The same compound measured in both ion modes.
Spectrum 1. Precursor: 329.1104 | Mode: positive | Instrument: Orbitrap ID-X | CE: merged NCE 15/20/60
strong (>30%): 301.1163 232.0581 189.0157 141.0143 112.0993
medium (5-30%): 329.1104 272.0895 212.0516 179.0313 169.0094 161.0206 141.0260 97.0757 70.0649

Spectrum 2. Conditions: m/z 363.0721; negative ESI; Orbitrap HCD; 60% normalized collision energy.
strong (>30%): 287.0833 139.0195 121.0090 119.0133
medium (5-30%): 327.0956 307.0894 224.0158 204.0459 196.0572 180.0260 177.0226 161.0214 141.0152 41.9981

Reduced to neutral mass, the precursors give 328.1031 from 329.1104 as [M+H]+; 328.1027 from 363.0721 as [M+Cl]-.
formula	C15H15F3N2O3
fragments	from the [M+Cl]- precursor, 327.0956 C15H14F3N2O3-, 287.0833 C15H12FN2O3-, 121.0090 C7H2FO-, 119.0133 C7H3O2-, 41.9981 CNO-
smiles	O=C(c1cc(O)ccc1C(F)(F)F)N1CCN(C2CC2)C(=O)C1
